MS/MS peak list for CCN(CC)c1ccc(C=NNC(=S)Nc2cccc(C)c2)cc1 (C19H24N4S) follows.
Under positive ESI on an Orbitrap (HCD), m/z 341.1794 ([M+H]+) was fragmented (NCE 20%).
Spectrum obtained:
[149.120:5] [175.123:26]
[176.131:87] [177.139:6]
[192.150:2] [205.067:2]
[234.106:100] [341.179:20]
